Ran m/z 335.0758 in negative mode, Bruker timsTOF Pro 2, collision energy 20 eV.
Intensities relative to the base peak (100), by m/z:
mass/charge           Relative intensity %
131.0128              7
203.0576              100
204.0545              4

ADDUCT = [M-H]-
NEUTRAL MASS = 336.0834
FORMULA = C15H11F3N4O2
FRAGMENTS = 203.0576 C9H7N4O2-
GROUPS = amide, benzene ring, furan, aryl fluoride
SMILES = c1cc(F)c(F)c(C(=O)NCCc2nnc(-c3ccco3)[nH]2)c1F
